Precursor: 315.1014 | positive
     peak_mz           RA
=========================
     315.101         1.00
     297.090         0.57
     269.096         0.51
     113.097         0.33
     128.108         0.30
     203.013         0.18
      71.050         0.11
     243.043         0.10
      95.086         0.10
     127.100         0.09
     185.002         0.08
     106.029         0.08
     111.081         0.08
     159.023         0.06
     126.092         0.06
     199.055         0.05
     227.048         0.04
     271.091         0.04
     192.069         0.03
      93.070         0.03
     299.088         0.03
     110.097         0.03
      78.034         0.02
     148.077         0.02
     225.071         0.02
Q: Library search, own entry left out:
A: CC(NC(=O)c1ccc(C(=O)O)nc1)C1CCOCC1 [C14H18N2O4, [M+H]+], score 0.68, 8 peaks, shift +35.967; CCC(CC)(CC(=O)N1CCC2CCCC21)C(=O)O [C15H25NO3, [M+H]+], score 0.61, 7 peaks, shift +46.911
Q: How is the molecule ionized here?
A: [M+H]+
Q: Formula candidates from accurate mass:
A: C13H18N2O5S (+1.5 ppm), C10H17ClF2N4O3 (-5.1 ppm), C9H18N2O10 (-6.4 ppm), C13H18F4O2S (-7.1 ppm), C12H19N4O2PS (-8.0 ppm); 62 CHNOPSFCl formulas within 10 ppm
Q: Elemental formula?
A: C13H18N2O5S
Q: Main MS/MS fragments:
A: 297.090 C13H17N2O4S+, 269.096 C12H17N2O3S+, 203.013 C6H7N2O4S+, 128.108 C7H14NO+, 113.097 C7H13O+
Q: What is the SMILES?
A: c1cc(S(=O)(=O)NC(CC)C2CCCO2)cnc1C(=O)O
Q: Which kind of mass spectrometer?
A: Bruker timsTOF Pro 2
Q: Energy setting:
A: 20 eV
Q: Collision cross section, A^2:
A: 168.3
